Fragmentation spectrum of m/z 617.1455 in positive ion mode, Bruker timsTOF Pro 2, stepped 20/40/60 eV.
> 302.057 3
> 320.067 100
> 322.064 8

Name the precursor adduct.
[2M+Na]+
Deduce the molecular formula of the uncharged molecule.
C14H16ClNO4
